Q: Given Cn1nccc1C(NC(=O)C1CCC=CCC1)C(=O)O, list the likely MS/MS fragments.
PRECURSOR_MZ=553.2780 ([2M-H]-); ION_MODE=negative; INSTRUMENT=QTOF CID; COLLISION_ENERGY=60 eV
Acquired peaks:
strong (>30%): 232.145 [C13H18N3O-]
medium (5-30%): 150.093 [C9H12NO-] 164.084 [C8H10N3O-]
weak (<5%): 81.044 [C4H5N2-] 176.084 [C9H10N3O-] 178.119
Collision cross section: 237.0
